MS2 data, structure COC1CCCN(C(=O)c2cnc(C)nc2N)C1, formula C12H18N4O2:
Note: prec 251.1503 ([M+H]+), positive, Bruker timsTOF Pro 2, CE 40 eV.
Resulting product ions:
dominant [30-100%]: 95.025 138.067 [C6H8N3O+] 84.082 [C5H10N+] 136.051 [C6H6N3O+]. intermediate [5-30%]: 68.014 [C3H2NO+] 97.040 251.151 [C12H19N4O2+] 116.108 [C6H14NO+] 161.072 [C9H9N2O+]. minor [0-5%]: 82.066 [C5H8N+] 108.057 [C5H6N3+] 193.098 114.092 [C6H12NO+] 165.077 [C7H9N4O+].
Ion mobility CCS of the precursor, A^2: 157.6
